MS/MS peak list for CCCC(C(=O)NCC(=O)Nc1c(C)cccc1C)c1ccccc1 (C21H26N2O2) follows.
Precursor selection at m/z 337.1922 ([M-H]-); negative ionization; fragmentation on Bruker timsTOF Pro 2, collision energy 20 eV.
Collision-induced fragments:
120.082	3	C8H10N-
177.103	100	C10H13N2O-
203.083	14	C11H11N2O2-
216.103	6	C13H14NO2-
337.193	79	C21H25N2O2-
CCS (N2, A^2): 192.0
